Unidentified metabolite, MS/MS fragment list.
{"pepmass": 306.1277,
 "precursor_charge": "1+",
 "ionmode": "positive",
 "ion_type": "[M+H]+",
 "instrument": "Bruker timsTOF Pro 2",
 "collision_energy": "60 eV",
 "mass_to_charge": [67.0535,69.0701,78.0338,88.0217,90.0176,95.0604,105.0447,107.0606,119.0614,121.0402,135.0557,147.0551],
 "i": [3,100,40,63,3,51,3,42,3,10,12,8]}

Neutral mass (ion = [M+H]+): 306.1277 - 1.0073 = 305.1204 Da.
Accurate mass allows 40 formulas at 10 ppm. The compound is C15H19N3O2S (+2.1 ppm, 8 rings plus double bonds).
The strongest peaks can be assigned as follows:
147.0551 C8H7N2O+, loss of C7H13NOS
135.0557 C7H7N2O+, loss of C8H13NOS
121.0402 C6H5N2O+, loss of C9H15NOS
107.0606 C6H7N2+, loss of C9H13NO2S
95.0604 C5H7N2+, loss of C10H13NO2S
88.0217 C3H6NS+, loss of C12H14N2O2
78.0338 C5H4N+, loss of C10H16N2O2S
69.0701 C5H9+, loss of C10H11N3O2S
Match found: C15H19N3O2S / O=C(Nc1ccccn1)C1CSCN1C(=O)C1CCCC1
